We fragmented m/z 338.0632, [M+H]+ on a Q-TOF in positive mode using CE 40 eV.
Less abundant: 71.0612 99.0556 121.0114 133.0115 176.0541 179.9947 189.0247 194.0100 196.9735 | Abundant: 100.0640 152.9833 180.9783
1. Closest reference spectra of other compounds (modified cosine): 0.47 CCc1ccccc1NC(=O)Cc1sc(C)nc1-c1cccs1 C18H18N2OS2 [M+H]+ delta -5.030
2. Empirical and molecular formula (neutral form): C14H15N3O3S2
3. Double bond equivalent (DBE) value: 9
4. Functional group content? lactam, sulfonamide, benzene ring, piperazine, thiazole
5. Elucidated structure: Cc1nc(S(=O)(=O)N2CCNC(=O)C2)c(-c2ccccc2)s1
